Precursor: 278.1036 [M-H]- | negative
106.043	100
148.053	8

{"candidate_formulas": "C14H17NO5 (+0.7 ppm), C9H18ClN5O3 (+3.8 ppm), C15H13N5O (-4.1 ppm), C7H15ClFN9 (-5.1 ppm), C12H16F3NO3 (+9.5 ppm); 18 CHNOPSFCl formulas within 10 ppm", "formula": "C14H17NO5", "fragments": "148.053 C9H8O2-; 106.043 C7H6O-", "groups": "carboxylic acid, amide, methoxy, benzene ring", "smiles": "OC(=O)C1OCCC1NC(=O)c1ccc(C)c(OC)c1", "instrument": "Bruker timsTOF Pro 2", "collision_energy": "60 eV", "ccs": "168.0"}
